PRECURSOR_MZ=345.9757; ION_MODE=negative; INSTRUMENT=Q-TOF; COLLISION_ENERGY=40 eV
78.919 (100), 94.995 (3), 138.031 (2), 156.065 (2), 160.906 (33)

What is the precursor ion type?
[M-H]-
Give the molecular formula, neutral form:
C12H14BrNO4S
Annotate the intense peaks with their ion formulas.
160.906 C4H2BrS-, 78.919 Br-
Predicted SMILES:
O=C(O)CN(C(=O)c1sccc1Br)C1CCOCC1
